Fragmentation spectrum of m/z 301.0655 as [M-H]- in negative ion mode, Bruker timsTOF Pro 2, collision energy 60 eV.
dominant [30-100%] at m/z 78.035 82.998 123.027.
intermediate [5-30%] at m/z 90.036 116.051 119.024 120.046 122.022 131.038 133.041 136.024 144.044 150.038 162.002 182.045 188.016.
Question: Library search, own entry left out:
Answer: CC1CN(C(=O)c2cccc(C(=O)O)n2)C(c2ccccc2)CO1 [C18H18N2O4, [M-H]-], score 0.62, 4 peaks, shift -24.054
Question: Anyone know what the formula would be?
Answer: C15H14N2O3S
Question: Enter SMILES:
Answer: O=C(O)c1ccc(C(=O)N2CCCC2c2ccsc2)cn1
